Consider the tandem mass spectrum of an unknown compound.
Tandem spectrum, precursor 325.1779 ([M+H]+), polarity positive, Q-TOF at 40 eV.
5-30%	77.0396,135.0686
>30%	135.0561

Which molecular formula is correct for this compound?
C17H20N6O
Elucidated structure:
CC(C)(C)n1nc(C(=O)Nc2ccnc3ccnn23)cc1C1CC1
Library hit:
1-tert-butyl-5-cyclopropyl-N-{pyrazolo[1,5-a]pyrimidin-7-yl}-1H-pyrazole-3-carboxamide
